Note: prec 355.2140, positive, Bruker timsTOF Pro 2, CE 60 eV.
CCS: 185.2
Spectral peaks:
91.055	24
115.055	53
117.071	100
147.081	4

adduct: [M+H]+
neutral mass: 354.2056
precursor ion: C20H27N4O2+
fragments: 147.081 C10H11O+, 117.071 C9H9+, 115.055 C9H7+, 91.055 C7H7+
diagnostic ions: 91.055 = benzyl/tropylium
formula: C20H26N4O2
rdbe: 10
groups: tertiary amine, benzene ring, pyrrolidine
smiles: Cn1c(C2C(C3CC3)CCN2Cc2ccc3c(c2)COCC3)n[nH]c1=O
